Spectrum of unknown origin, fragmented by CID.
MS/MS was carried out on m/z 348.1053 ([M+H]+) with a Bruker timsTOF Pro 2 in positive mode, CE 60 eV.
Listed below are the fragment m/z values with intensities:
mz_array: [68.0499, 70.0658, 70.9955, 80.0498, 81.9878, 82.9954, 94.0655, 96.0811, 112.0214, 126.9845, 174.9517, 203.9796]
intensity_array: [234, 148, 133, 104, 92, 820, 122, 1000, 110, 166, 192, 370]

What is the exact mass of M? 347.0973
Give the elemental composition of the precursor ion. C13H22N3O4S2+
Which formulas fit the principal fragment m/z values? 203.9796 C6H6NO3S2+, 96.0811 C6H10N+, 82.9954 C4H3S+
The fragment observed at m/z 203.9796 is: C6H6NO3S2+
What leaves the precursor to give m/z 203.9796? C7H16N2O
Which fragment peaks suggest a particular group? 70.0658 = pyrrolinium (proline/pyrrolidine immonium)
Assigned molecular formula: C13H21N3O4S2
What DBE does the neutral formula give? 5
Anyone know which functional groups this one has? amide, methoxy, tertiary amine, sulfonamide, pyrrolidine, thiophene
Identify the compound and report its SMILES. CNS(=O)(=O)c1csc(C(=O)NC2CCN(CCOC)C2)c1
Any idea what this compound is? N-[1-(2-methoxyethyl)pyrrolidin-3-yl]-4-(methylsulfamoyl)thiophene-2-carboxamide
